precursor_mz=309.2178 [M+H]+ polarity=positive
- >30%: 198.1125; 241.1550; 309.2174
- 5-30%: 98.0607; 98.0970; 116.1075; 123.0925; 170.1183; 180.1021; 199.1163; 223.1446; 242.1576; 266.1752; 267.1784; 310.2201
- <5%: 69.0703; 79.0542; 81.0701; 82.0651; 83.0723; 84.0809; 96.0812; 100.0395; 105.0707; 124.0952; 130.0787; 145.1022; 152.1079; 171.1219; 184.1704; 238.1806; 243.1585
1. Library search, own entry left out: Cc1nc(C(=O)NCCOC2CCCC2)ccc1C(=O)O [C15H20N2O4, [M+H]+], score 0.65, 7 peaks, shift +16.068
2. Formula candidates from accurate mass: C17H28N2O3 (+1.7 ppm), C10H25FN8O2 (+6.7 ppm), C15H27F3N2O (+9.7 ppm); 14 CHNOPSFCl formulas within 10 ppm
3. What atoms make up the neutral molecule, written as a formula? C17H28N2O3
4. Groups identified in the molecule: amide; lactam; piperidine
5. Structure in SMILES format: CN1CC(C(=O)N2CCC(COC3CCCC3)CC2)CC1=O
6. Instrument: Bruker timsTOF Pro 2
7. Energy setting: 20/40/60 eV combined
8. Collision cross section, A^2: 179.2
